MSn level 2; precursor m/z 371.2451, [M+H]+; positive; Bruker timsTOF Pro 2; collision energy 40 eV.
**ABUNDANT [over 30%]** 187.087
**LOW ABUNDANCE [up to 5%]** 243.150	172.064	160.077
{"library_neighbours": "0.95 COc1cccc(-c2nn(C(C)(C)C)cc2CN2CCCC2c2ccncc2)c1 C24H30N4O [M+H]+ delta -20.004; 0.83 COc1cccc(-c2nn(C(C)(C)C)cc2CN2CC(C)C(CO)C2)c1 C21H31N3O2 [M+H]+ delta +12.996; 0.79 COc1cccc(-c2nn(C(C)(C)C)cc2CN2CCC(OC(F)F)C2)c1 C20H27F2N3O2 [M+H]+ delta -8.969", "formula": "C21H30N4O2", "precursor_ion": "C21H31N4O2+", "fragments": "243.150 C15H19N2O+; 187.087 C11H11N2O+", "smiles": "COc1cccc(-c2nn(C(C)(C)C)cc2CN2CCC(CC(N)=O)C2)c1"}
